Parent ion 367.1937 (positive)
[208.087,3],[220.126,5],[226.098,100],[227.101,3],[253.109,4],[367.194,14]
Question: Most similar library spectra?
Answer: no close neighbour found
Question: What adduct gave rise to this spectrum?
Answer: [M+H-H2O]+
Question: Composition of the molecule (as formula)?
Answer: C19H25BN4O4
Question: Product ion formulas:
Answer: 253.109 C14H13N4O+; 226.098 C13H12N3O+
Question: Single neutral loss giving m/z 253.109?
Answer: C5H11BO2
Question: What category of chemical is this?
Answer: Organic acids and derivatives > Carboxylic acids and derivatives > Amino acids, peptides, and analogues
Question: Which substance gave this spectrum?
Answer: Bortezomib
Question: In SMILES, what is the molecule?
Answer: CC(C)CC(NC(=O)C(Cc1ccccc1)NC(=O)c1cnccn1)B(O)O
Question: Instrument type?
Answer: Orbitrap ID-X
Question: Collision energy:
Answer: 20% (normalized)
